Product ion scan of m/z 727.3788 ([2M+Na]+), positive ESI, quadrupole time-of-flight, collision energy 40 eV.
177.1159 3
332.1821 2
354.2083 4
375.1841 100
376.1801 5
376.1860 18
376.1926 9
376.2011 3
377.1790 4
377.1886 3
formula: C17H28N4O2S
smiles: CC(C)c1ccnc(N2CCN(S(=O)(=O)CC3CCCC3)CC2)n1
name: 2-(4-cyclopentylmethanesulfonylpiperazin-1-yl)-4-(propan-2-yl)pyrimidine
